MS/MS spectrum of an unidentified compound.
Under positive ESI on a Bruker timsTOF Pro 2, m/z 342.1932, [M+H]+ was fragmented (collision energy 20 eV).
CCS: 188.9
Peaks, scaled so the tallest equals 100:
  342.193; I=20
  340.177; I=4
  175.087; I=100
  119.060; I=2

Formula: C18H23N5O2
Smiles: COC1CC(c2ncc[nH]2)N(C(=O)c2ccc(N3CCCC3)nc2)C1
